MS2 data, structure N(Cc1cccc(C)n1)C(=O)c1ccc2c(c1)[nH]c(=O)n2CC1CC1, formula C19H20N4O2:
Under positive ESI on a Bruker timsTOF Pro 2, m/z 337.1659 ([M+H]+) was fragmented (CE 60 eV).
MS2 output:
78.035|21 C5H4N+
105.046|449 C6H5N2+
118.054|23 C7H6N2+
133.041|999 C7H5N2O+
146.049|57 C8H6N2O+
161.035|691 C8H5N2O2+
